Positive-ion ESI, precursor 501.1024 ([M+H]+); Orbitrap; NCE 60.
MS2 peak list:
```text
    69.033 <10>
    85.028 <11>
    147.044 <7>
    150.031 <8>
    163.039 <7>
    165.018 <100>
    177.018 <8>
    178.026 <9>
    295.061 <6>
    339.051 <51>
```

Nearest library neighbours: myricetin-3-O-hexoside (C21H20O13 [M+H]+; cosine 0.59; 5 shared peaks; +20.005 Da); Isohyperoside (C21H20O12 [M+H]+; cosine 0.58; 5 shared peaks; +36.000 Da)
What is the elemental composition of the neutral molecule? C24H20O12
Which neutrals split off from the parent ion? C6H10O5 (an anhydrohexose) to 339.051
What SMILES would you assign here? OC1C(Oc2cc3oc(=O)c(Oc4ccc5ccc(=O)oc5c4)cc3cc2O)OC(CO)C(O)C1O
Assigned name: demethyldaphnoretin-7-O-glucoside
